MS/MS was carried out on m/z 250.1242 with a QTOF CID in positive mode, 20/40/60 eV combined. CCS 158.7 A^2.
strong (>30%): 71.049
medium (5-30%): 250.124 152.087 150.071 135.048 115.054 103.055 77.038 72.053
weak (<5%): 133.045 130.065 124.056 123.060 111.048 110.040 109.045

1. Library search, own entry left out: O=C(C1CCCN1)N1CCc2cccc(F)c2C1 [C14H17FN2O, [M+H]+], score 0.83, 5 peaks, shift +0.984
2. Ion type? [M+H]+
3. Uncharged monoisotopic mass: 249.1165
4. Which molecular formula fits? C14H16FNO2
5. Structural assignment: O=C(Nc1ccc(C2CC2)c(F)c1)C1CCCO1
